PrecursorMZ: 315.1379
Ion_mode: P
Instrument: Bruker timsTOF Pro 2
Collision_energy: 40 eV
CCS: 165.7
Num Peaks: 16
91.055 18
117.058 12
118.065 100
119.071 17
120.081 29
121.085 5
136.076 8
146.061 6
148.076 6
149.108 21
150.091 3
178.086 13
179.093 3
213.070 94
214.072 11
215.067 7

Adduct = [M+H]+
Formula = C14H22N2O4S
Name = methyl 2-({2-methyl-5-[methyl(propan-2-yl)sulfamoyl]phenyl}amino)acetate
Smiles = C(C)(C)N(C)S(=O)(=O)c1ccc(C)c(NCC(=O)OC)c1
